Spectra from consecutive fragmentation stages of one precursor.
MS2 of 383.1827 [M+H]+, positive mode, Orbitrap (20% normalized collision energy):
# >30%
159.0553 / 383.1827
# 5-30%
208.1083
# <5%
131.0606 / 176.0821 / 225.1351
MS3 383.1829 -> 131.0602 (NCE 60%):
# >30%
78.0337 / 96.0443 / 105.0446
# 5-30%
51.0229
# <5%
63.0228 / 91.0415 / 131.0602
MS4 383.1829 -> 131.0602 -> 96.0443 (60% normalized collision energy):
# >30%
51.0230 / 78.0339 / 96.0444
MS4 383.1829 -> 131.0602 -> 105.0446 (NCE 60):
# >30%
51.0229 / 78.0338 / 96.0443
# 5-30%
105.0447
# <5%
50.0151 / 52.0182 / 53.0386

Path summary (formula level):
C19H23N6O3+ -(C11H16N4O3)-> C8H7N2+ -(C2H2)-> C6H5N2+
formula	C19H22N6O3
smiles	Cn1c(N2CCC(NC(=O)Cc3cn4ccccc4n3)C2)cc(=O)n(C)c1=O
